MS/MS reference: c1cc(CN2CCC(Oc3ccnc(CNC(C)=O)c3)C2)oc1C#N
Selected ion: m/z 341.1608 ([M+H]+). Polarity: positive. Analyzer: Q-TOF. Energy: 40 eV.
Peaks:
strong (>30%): 106.0296 [C6H4NO+]
medium (5-30%): 125.0718 [C6H9N2O+] 78.0348 [C5H4N+] 108.0452 [C6H6NO+] 175.0878 [C10H11N2O+] 149.0720 [C8H9N2O+] 167.0828 [C8H11N2O2+]
